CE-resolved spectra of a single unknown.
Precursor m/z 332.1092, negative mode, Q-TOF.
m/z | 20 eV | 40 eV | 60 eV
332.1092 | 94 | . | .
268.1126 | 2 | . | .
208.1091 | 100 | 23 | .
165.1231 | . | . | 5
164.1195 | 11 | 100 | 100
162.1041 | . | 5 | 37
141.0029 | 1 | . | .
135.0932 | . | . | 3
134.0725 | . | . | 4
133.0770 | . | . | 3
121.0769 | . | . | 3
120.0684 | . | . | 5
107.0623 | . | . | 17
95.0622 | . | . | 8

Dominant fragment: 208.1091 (C10H14N3O2-) at low energy, 164.1195 (C9H14N3-) at high energy.
1. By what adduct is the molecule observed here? [M-H]-
2. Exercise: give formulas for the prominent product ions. 208.1091 C10H14N3O2-; 164.1195 C9H14N3-; 162.1041 C9H12N3-
3. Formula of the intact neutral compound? C13H20FN3O4S
4. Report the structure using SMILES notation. Cc1nc(C2CCCN(S(=O)(=O)CCCF)C2)[nH]c1C(=O)O
5. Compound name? 2-[1-(3-fluoropropanesulfonyl)piperidin-3-yl]-4-methyl-1H-imidazole-5-carboxylic acid
